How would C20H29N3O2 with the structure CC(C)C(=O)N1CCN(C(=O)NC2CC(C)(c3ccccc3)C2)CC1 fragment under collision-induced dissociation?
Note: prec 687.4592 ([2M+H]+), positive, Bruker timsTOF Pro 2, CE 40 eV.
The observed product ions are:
Less abundant	87.092 [C4H11N2+] 274.192 [C16H24N3O+]
Abundant	157.134 [C8H17N2O+] 344.233 [C20H30N3O2+]
Collision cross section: 274.1
